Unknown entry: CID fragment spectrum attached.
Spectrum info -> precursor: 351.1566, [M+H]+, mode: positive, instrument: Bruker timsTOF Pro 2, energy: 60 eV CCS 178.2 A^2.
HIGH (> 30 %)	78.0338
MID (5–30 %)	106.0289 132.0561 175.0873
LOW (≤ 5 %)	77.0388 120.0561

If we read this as [M+H]+, the neutral should be 351.1566 - 1.0073 = 350.1493 Da.
Taking C18H18N6O2 from the 72 candidates at 10 ppm (+0.6 ppm error, RDBE 13).
Proposed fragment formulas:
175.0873 C10H11N2O+, loss of C8H8N4O
132.0561 C7H6N3+, loss of C11H13N3O2
106.0289 C6H4NO+, loss of C12H15N5O
78.0338 C5H4N+, loss of C13H15N5O2
Fragment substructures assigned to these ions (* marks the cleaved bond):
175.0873 *C1CCCN1C(=O)c1ccccn1
132.0561 *Cc1nnc2ccccn12
106.0289 *C(=O)c1ccccn1
78.0338 *c1ccccn1
In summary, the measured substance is O=C(NCc1nnc2ccccn12)C1CCCN1C(=O)c1ccccn1, of composition C18H18N6O2.
